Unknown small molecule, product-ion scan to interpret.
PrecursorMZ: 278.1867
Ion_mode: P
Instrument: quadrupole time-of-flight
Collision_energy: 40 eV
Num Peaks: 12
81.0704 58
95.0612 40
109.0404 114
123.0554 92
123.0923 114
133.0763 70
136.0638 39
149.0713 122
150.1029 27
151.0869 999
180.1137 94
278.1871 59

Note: [M+H]+ assumed; M = 278.1867 - 1.0073 = 277.1794 Da.
Q: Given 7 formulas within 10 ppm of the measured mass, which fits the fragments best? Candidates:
C8H23N9S -1.0 ppm, 12%
C15H23N3O2 +1.4 ppm, 100%
C12H24FN3O3 -2.7 ppm, 3%
C10H24ClN7 +4.5 ppm, 86%
C8H20FN9O +7.0 ppm, 20%
Fragments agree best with C15H23N3O2, which has 6 rings plus double bonds and a +1.4 ppm error.
Major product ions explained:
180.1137 C9H14N3O+, loss of C6H10O
151.0869 C8H11N2O+, loss of C7H13NO
149.0713 C8H9N2O+, loss of C7H15NO
123.0923 C7H11N2+, loss of C8H13NO2
109.0404 C5H5N2O+, loss of C10H19NO
The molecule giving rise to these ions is Cc1n[nH]c(C(C)C)c1C(=O)N1CC2(CCOCC2)C1 (C15H23N3O2).
